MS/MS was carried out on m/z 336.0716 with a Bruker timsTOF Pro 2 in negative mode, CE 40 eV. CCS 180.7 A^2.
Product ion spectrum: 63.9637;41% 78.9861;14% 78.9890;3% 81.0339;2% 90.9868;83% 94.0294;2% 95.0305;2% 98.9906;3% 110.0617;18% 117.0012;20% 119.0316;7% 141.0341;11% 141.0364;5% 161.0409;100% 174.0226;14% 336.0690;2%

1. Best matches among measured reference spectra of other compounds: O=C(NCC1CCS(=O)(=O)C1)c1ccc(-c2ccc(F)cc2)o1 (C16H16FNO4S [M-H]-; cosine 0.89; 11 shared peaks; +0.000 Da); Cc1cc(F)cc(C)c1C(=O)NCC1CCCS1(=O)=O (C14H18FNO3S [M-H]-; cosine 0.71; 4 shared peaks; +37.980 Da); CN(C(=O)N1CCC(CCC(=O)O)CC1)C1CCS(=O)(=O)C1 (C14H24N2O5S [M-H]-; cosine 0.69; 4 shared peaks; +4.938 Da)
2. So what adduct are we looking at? [M-H]-
3. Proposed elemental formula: C16H16FNO4S
4. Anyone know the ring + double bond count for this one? 9
5. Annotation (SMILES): O=C(NCC1CCS(=O)(=O)C1)c1ccc(-c2ccccc2F)o1
6. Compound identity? N-[(1,1-dioxo-1lambda6-thiolan-3-yl)methyl]-5-(2-fluorophenyl)furan-2-carboxamide
